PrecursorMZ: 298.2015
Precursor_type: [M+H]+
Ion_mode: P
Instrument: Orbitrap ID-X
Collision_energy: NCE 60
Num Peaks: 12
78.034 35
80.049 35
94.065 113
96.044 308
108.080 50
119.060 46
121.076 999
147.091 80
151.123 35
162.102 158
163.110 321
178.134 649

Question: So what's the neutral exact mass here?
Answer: 297.1953
Question: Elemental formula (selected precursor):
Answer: C17H24N5+
Question: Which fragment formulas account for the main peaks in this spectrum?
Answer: 178.134 C10H16N3+; 163.110 C9H13N3+; 162.102 C9H12N3+; 147.091 C9H11N2+; 121.076 C7H9N2+; 119.060 C7H7N2+; 80.049 C5H6N+; 78.034 C5H4N+
Question: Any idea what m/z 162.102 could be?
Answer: C9H12N3+
Question: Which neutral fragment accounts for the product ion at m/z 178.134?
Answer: C7H8N2
Question: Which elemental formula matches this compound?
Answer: C17H23N5
Question: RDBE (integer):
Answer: 9
Question: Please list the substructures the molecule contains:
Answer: aniline nitrogen, pyridine, piperazine, pyrimidine
Question: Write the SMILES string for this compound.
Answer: CCc1cc(CC)nc(N2CCN(c3ccccn3)CC2)n1
